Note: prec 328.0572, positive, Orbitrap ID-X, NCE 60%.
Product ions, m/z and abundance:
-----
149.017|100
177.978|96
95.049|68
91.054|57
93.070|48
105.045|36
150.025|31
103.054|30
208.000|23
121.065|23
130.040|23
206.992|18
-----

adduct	[M+H]+
fragments	208.000 C8H6N3S2+; 103.054 C8H7+; 95.049 C6H7O+; 93.070 C7H9+; 91.054 C7H7+
formula	C16H13N3OS2
smiles	n1nc(SCCOc2ccccc2)n2c1sc1ccccc12
